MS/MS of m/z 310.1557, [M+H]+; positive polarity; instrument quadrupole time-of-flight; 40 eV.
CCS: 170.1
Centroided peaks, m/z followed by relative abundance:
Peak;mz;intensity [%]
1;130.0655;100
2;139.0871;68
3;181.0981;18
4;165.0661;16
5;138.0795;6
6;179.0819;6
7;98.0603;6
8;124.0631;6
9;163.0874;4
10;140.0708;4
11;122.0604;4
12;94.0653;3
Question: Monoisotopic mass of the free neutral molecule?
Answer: 309.1477
Question: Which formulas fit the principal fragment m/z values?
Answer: 181.0981 C9H13N2O2+; 179.0819 C9H11N2O2+; 165.0661 C8H9N2O2+; 163.0874 C9H11N2O+; 139.0871 C7H11N2O+; 138.0795 C7H10N2O+; 130.0655 C9H8N+; 124.0631 C6H8N2O+
Question: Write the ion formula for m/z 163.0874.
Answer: C9H11N2O+
Question: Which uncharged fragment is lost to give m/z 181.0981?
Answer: C9H7N
Question: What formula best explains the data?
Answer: C18H19N3O2
Question: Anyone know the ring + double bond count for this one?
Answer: 11
Question: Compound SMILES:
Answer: Cc1cc(=O)n(C)cc1NC(=O)CCc1c[nH]c2ccccc12
